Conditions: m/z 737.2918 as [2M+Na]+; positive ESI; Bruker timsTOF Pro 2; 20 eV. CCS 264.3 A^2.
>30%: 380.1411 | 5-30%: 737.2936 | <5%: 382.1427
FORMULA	C19H23N3O2S
